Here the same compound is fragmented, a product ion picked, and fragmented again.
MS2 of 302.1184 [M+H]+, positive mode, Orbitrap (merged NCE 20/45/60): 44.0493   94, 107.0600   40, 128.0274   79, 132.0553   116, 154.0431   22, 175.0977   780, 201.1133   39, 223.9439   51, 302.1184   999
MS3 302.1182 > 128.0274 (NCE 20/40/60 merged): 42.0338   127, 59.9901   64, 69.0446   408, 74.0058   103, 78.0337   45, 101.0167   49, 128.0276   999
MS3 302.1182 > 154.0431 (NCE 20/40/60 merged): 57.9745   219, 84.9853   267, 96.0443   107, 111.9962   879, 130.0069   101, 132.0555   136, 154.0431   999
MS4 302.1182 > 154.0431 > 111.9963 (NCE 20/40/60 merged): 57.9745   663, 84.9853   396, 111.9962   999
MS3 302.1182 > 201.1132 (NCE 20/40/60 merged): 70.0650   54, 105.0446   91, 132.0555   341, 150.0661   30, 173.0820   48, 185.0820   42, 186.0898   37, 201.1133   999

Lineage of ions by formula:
C13H16N7S+ -(C9H10N4)-> C4H6N3S+
C13H16N7S+ -(C7H8N4)-> C6H8N3S+ -(C3H6)-> C3H2N3S+
C13H16N7S+ -(C2H3N3S)-> C11H13N4+
Q: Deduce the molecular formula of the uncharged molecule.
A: C13H15N7S
Q: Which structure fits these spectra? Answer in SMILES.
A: Cn1ccc2c(N3CCN(c4cnsn4)CC3)ncnc21
